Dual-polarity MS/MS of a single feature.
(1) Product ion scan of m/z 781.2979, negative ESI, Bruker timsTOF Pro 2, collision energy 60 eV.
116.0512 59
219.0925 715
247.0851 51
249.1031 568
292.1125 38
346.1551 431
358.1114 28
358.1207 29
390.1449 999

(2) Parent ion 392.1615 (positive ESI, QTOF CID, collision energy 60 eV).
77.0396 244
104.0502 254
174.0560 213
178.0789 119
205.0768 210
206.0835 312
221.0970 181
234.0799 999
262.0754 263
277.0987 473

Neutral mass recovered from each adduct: 391.1526 from 781.2979 as [2M-H]-, 391.1542 from 392.1615 as [M+H]+.
What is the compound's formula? C22H21N3O4. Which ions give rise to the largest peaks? from the [2M-H]- precursor, 390.1449 C22H20N3O4-; 346.1551 C21H20N3O2-; 249.1031 C16H13N2O-; 219.0925 C15H11N2-. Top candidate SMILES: COc1cccc(-c2nn(-c3ccccc3)cc2C(=O)N2CCC(C(=O)O)C2)c1.
